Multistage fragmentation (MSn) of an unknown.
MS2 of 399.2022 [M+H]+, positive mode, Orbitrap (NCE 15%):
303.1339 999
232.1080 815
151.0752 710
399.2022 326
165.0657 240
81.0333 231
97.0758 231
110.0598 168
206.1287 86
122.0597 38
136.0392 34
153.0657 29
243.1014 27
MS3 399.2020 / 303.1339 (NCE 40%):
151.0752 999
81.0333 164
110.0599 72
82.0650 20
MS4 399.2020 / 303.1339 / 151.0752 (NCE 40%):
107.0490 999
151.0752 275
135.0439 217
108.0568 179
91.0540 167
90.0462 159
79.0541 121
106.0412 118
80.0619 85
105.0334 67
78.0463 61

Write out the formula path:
C21H27N4O4+, minus C5H8N2 gives C16H19N2O4+, minus C7H8N2O2 gives C9H11O2+
Elemental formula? C21H26N4O4
Report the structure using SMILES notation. COc1ccc(CNC(=O)NCC(c2ccco2)n2nc(C)cc2C)cc1OC
